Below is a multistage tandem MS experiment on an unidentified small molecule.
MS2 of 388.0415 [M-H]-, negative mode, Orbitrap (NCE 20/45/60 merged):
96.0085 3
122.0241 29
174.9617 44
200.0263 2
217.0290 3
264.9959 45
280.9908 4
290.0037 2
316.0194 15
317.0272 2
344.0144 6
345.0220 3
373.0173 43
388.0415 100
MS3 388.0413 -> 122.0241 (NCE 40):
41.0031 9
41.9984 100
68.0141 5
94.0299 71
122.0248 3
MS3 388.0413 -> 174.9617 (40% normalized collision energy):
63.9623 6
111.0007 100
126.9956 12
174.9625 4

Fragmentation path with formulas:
C19H15ClNO4S- -(C13H11NO2)-> C6H4ClO2S-
formula	C19H16ClNO4S
name	4-chloro-N-[4-(4-methoxyphenoxy)phenyl]benzenesulfonamide
smiles	COc1ccc(Oc2ccc(NS(=O)(=O)c3ccc(Cl)cc3)cc2)cc1
